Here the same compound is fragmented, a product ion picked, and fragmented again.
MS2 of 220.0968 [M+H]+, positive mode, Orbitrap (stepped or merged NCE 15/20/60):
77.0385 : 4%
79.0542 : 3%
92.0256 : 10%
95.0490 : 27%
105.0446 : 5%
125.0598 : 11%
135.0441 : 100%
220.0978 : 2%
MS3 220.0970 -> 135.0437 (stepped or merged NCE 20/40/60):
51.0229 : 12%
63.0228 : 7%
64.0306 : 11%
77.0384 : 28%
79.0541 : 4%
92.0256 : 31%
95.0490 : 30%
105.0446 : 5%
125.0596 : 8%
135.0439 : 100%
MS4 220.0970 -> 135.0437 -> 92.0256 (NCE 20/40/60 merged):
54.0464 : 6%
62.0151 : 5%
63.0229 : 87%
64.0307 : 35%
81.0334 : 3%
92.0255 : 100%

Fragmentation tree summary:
C12H14NO3+ -(C4H7NO)-> C8H7O2+ -(C2H3O)-> C6H4O+
{"formula": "C12H13NO3", "class": "Benzenoids > Benzene and substituted derivatives > Benzoic acids and derivatives", "name": "aniracetam", "smiles": "COc1ccc(C(=O)N2CCCC2=O)cc1"}
